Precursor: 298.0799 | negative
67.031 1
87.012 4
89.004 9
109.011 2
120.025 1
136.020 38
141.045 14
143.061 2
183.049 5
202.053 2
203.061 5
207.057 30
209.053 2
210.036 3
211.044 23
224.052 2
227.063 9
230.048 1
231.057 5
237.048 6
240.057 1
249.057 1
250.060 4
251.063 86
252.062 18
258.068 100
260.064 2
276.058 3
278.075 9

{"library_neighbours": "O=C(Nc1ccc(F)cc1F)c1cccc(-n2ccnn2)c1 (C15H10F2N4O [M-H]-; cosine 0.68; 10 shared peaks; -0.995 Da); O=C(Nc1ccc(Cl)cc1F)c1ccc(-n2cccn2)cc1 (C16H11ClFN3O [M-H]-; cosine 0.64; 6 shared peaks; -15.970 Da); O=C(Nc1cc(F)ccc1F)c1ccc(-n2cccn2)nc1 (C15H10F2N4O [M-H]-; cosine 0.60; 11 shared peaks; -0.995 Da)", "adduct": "[M-H]-", "formula": "C16H11F2N3O", "fragments": "278.075 C16H9FN3O-, 258.068 C16H8N3O-, 211.044 C13H6FNO-, 183.049 C12H6FN-, 141.045 C9H5N2-, 136.020 C7H3FNO-, 87.012 C6HN-", "smiles": "N(C(=O)c1cccc(-n2cccn2)c1)c1ccc(F)cc1F", "name": "N-(2,4-difluorophenyl)-3-(1H-pyrazol-1-yl)benzamide", "instrument": "Bruker timsTOF Pro 2", "collision_energy": "40 eV", "ccs": "167.5"}
